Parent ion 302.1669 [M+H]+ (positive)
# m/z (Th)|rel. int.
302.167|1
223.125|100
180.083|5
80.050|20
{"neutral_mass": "301.1590", "candidate_formulas": "C9H22ClF2N7 (+1.0 ppm), C17H20FN3O (+1.9 ppm), C7H18F3N9O (+3.3 ppm), C14H24FN3OS (-9.3 ppm), C10H25FN3O4P (+9.8 ppm); 21 CHNOPSFCl formulas within 10 ppm", "formula": "C17H20FN3O", "precursor_ion": "C17H21FN3O+", "fragments": "223.125 C12H16FN2O+; 180.083 C10H11FNO+; 80.050 C5H6N+", "smiles": "O=C(c1ccccc1F)N1CCCN(Cc2cc[nH]c2)CC1", "name": "1-(2-fluorobenzoyl)-4-[(1H-pyrrol-3-yl)methyl]-1,4-diazepane", "instrument": "Bruker timsTOF Pro 2", "collision_energy": "20 eV", "ccs": "167.2"}
